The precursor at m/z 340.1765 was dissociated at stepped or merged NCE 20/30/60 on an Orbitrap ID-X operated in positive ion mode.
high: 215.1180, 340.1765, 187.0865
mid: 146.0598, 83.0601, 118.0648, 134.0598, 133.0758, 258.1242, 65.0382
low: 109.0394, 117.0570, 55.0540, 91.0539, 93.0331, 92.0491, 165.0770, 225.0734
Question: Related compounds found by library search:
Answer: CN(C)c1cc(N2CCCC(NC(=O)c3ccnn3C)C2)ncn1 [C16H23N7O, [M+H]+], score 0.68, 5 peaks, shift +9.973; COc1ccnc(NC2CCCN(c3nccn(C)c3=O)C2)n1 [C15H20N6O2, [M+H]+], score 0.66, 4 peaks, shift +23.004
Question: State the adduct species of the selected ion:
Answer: [M+H]+
Question: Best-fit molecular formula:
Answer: C18H21N5O2
Question: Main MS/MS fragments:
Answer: 215.1180 C13H15N2O+, 187.0865 C11H11N2O+, 146.0598 C9H8NO+
Question: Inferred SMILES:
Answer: CC(=NNC(=O)c1ccn(C)n1)c1ccc(NC(=O)C2CCC2)cc1
